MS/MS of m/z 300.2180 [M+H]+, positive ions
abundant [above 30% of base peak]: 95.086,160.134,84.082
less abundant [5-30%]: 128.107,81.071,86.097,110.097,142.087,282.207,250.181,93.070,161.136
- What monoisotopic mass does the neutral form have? 299.2097
- Formulas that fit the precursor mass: C17H25N5 (-0.9 ppm), C16H29NO4 (+3.6 ppm), C14H26FN5O (-4.7 ppm), C17H30FNS (+8.1 ppm); 7 CHNOPSFCl formulas within 10 ppm
- Neutral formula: C16H29NO4
- SMILES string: COCC1CN(C(=O)CC2(O)CCCCC2)CC(C)(C)O1
- MS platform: Bruker timsTOF Pro 2
- Which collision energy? 40 eV
